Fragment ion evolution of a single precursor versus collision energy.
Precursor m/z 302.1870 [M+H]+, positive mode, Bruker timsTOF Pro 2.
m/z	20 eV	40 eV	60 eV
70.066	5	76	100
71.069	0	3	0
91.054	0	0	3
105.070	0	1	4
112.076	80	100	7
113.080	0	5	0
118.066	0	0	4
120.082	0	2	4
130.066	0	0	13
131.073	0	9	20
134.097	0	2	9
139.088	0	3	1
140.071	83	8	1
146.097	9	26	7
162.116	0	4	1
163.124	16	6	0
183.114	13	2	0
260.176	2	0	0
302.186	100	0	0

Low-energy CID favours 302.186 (C17H24N3O2+), whereas high-energy CID favours 70.066 (C4H8N+).
Peak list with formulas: 183.114 C9H15N2O2+, 163.124 C10H15N2+, 146.097 C10H12N+, 140.071 C7H10NO2+, 131.073 C9H9N+, 130.066 C9H8N+, 112.076 C6H10NO+, 70.066 C4H8N+. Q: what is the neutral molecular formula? C17H23N3O2. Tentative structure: O=C(C1CCCN1C(C)=O)N1CCN(C)c2ccccc2C1.
